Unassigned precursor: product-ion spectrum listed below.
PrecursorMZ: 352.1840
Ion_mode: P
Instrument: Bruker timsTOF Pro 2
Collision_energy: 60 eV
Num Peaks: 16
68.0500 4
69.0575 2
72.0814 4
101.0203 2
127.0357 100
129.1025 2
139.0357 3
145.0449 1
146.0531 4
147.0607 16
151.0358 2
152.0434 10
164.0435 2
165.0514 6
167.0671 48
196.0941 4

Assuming [M+H]+, subtracting the adduct gives 352.1840 - 1.0073 = 351.1767 Da for the neutral.
Accurate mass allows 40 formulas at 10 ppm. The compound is C18H23F2N3O2 (+2.5 ppm, 8 rings plus double bonds).
Going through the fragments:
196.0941 C11H12F2N+, loss of C7H12N2O2
167.0671 C10H9F2+, loss of C8H15N3O2
165.0514 C10H7F2+, loss of C8H17N3O2
152.0434 C9H6F2+, loss of C9H18N3O2
147.0607 C10H8F+, loss of C8H16FN3O2
127.0357 C7H5F2+, loss of C11H19N3O2
72.0814 C4H10N+, loss of C14H14F2N2O2
Assign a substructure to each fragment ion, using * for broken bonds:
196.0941 *CN1CCCC1c1ccc(F)c(F)c1
167.0671 *CCCC(*)c1ccc(F)c(F)c1
165.0514 *CCCC(*)c1ccc(F)c(F)c1
152.0434 *CCC(*)c1ccc(F)c(F)c1
Note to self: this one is O=C(CN1CCCC1c1ccc(F)c(F)c1)NCC(=O)N1CCCC1, C18H23F2N3O2.
